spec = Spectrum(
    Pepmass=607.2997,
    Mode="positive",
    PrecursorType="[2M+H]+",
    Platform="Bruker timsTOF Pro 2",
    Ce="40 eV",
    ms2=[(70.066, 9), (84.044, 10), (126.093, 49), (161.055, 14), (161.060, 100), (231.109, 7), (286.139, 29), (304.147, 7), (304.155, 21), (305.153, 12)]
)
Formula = C17H21NO4
Groups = carboxylic acid, amide, benzene ring
Smiles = CC(CN(C(=O)c1ccc2c(c1)CCOC2)C1CC1)C(=O)O
Name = 3-[N-cyclopropyl-1-(3,4-dihydro-1H-2-benzopyran-6-yl)formamido]-2-methylpropanoic acid
